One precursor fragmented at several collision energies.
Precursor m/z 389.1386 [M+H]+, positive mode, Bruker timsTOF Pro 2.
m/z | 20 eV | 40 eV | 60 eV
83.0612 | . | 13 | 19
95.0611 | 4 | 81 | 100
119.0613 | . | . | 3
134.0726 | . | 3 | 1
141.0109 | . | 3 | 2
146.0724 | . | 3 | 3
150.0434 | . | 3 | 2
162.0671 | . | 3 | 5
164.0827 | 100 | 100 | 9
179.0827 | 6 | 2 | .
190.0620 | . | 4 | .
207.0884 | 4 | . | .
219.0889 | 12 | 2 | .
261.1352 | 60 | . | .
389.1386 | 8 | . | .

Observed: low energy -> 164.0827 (C8H10N3O+) base peak; high energy -> 95.0611 (C5H7N2+) base peak.
fragments: 261.1352 C13H17N4O2+; 164.0827 C8H10N3O+; 95.0611 C5H7N2+; 83.0612 C4H7N2+
formula: C19H21ClN4O3
smiles: CCC(CNC(=O)c1cc(Cn2cc(C)cn2)on1)Oc1ccccc1Cl
